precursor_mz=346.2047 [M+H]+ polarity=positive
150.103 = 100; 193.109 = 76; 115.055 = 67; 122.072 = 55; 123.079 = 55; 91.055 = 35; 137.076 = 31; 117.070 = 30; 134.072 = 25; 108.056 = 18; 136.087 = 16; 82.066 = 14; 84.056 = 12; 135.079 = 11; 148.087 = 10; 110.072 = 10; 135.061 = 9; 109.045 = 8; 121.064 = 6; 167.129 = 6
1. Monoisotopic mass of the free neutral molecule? 345.1965
2. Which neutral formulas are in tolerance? C18H24FN5O (+2.7 ppm), C18H32FNS2 (+4.1 ppm), C17H28FNO5 (+6.6 ppm); 26 CHNOPSFCl formulas within 10 ppm
3. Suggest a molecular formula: C18H24FN5O
4. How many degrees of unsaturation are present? 9
5. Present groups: urea; benzene ring; piperidine; aryl fluoride
6. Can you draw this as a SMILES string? Cc1ccc(C(C)NC(=O)N2CCC(c3nncn3C)CC2)cc1F
7. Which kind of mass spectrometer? Bruker timsTOF Pro 2
8. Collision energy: 60 eV
9. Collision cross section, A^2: 176.0
